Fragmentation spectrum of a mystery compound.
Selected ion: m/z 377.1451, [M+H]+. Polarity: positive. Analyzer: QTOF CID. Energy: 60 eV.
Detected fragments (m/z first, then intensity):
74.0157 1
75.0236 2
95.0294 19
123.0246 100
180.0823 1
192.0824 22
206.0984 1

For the [M+H]+ case the neutral comes to 377.1451 - 1.0073 = 376.1378 Da.
Taking C18H21FN4O2S from the 114 candidates at 10 ppm (+2.4 ppm error, RDBE 10).
Fragment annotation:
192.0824 C11H11FNO+, loss of C7H11N3OS
123.0246 C7H4FO+, loss of C11H18N4OS
95.0294 C6H4F+, loss of C12H18N4O2S
Annotation: CC(C(=O)Nc1nccs1)N1CCCN(C(=O)c2ccc(F)cc2)CC1, C18H21FN4O2S
Closely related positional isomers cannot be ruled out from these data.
